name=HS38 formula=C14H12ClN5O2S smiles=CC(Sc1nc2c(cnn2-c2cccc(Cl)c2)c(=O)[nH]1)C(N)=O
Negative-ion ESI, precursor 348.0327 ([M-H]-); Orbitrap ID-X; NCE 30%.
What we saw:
strong (>30%): 260.033
medium (5-30%): 276.994 [C11H6ClN4OS-] 305.026 [C13H10ClN4OS-]
weak (<5%): 261.017
